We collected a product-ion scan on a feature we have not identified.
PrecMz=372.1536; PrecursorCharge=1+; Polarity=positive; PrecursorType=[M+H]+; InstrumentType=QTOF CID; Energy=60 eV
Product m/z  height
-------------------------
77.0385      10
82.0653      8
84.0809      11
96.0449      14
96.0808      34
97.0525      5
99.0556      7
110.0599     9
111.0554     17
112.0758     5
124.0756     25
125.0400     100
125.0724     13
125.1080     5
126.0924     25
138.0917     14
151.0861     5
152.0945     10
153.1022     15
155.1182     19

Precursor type [M+H]+; M(neutral) = 372.1536 - 1.0073 = 371.1463 Da.
Candidate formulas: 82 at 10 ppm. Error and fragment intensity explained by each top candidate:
C12H18FN9O4 -0.7 ppm, 93%
C14H21F4N3O4 -1.3 ppm, 93%
C17H20F3N3O3 +1.7 ppm, 93%
Product-ion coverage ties C17H20F3N3O3 with C12H18FN9O4; formula assigned as C17H20F3N3O3 (+1.7 ppm, RDBE 8).
Annotated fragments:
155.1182 C8H15N2O+, loss of C9H6F3NO2
153.1022 C8H13N2O+, loss of C9H8F3NO2
138.0917 C8H12NO+, loss of C9H9F3N2O2
126.0924 C7H12NO+, loss of C10H9F3N2O2
125.0400 C7H6FO+, loss of C10H15F2N3O2
124.0756 C7H10NO+, loss of C10H11F3N2O2
111.0554 C5H7N2O+, loss of C12H14F3NO2
96.0808 C6H10N+, loss of C11H11F3N2O3
96.0449 C5H6NO+, loss of C12H15F3N2O2
Candidate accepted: CN1CC2C(CCCN2C(=O)NCc2ccc(OC(F)F)c(F)c2)C1=O, C17H20F3N3O3.
Stereo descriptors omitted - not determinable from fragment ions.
